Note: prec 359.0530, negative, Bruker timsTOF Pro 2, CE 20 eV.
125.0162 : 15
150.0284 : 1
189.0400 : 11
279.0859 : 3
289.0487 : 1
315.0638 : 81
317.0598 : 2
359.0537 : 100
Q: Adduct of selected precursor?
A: [M-H]-
Q: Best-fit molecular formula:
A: C14H12ClF3N4O2
Q: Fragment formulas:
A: 315.0638 C13H11ClF3N4-; 189.0400 C6H4F3N4-; 125.0162 C7H6Cl-
Q: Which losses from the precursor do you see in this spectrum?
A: CO2 (carbon dioxide) to 315.0638
Q: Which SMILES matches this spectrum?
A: O=C(O)c1ccc(Cl)c(CN2CCn3c(nnc3C(F)(F)F)C2)c1
Q: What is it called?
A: 4-chloro-3-{[3-(trifluoromethyl)-5H,6H,7H,8H-[1,2,4]triazolo[4,3-a]pyrazin-7-yl]methyl}benzoic acid
